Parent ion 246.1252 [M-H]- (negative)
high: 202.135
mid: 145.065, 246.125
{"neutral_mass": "247.1321", "candidate_formulas": "C13H17N3O2 (+1.6 ppm), C10H18FN3O3 (-3.0 ppm), C12H22ClNO2 (-5.8 ppm); 6 CHNOPSFCl formulas within 10 ppm", "formula": "C13H17N3O2", "fragments": "202.135 C12H16N3-", "neutral_losses": "CO2 (carbon dioxide) to 202.135", "smiles": "Cc1cc(C(=O)O)c2c(C)nn(C(C)(C)C)c2n1", "instrument": "Bruker timsTOF Pro 2", "collision_energy": "20 eV", "ccs": "164.9"}
